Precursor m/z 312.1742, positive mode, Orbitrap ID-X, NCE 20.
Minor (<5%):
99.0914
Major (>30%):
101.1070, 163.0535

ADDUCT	[M+H]+
NEUTRAL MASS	311.1667
FORMULA	C15H25N3O2S
PRECURSOR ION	C15H26N3O2S+
FRAGMENTS	163.0535 C5H11N2O2S+; 101.1070 C5H13N2+; 99.0914 C5H11N2+
SMILES	CCC(CNS(=O)(=O)N1CCN(C)CC1)c1ccccc1
